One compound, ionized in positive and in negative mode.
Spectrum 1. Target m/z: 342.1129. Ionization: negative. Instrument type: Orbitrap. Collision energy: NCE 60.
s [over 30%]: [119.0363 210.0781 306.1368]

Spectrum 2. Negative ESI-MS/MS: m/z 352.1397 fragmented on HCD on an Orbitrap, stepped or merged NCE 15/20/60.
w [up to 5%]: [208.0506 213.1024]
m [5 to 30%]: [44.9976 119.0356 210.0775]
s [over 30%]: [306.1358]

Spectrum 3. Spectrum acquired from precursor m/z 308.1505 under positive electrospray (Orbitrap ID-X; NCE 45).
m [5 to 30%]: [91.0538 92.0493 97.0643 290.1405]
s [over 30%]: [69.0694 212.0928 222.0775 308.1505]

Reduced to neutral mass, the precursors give 307.1435 from 342.1129 as [M+Cl]-; 307.1415 from 352.1397 as [M+HCOO]-; 307.1432 from 308.1505 as [M+H]+.
Which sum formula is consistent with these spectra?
C17H17N5O
Product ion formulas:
from the [M+H]+ precursor, 290.1405 C17H16N5+; 222.0775 C12H8N5+; 212.0928 C11H10N5+; 97.0643 C6H9O+; 69.0694 C5H9+
Please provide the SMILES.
O=C(Nc1cccc(-c2ccc3nncn3n2)c1)C1CCCC1
